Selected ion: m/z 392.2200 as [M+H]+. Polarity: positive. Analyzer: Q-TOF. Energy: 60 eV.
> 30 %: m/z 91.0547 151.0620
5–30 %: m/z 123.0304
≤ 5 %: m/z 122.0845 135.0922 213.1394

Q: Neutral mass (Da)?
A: 391.2121
Q: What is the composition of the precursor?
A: C21H26N7O+
Q: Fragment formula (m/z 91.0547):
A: C7H7+
Q: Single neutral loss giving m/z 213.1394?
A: C7H9N5O
Q: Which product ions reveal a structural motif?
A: 91.0547 = benzyl/tropylium
Q: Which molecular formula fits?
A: C21H25N7O
Q: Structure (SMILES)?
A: CC1(C)CN(C(=O)c2nc3n(n2)CCCN3)C1c1nccn1Cc1ccccc1
